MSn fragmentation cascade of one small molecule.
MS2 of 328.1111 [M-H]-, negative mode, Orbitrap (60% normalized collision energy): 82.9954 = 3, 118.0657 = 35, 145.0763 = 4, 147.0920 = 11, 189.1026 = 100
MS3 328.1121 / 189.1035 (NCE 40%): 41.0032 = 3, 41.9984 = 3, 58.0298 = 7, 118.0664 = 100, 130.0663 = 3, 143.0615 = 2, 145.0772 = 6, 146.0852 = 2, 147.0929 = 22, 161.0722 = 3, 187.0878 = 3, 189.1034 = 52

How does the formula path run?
C17H18N3O2S-, minus C6H5NOS gives C11H13N2O-
What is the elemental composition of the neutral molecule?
C17H19N3O2S
Give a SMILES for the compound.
CC(=O)N1CCc2ccc(NC(=O)NCc3cccs3)cc2C1
